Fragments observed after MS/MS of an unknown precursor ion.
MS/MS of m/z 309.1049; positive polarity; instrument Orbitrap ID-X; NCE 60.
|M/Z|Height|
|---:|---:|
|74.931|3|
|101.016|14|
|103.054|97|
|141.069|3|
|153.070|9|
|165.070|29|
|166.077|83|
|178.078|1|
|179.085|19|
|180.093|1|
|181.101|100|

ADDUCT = [M+H]+
FORMULA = C18H16N2OS
SMILES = CC(C(=O)Nc1nccs1)(c1ccccc1)c1ccccc1
